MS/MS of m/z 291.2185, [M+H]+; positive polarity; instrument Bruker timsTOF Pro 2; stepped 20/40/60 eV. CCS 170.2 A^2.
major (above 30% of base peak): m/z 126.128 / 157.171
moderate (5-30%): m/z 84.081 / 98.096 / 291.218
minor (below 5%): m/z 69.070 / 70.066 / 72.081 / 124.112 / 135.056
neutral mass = 290.2107
formula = C16H26N4O
diagnostic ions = 84.081 = tetrahydropyridinium (piperidine type)
smiles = CCCN1CCC(N(C)C(=O)NCc2ccncc2)CC1
